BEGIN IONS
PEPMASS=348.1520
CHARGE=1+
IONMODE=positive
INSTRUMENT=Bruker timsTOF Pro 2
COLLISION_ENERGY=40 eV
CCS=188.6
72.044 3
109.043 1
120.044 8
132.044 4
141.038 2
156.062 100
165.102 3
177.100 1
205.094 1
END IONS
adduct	[M+H]+
formula	C18H19F2N3O2
smiles	CN(C)C(=O)c1ccc(NC(=O)CN(C)c2ccc(F)c(F)c2)cc1
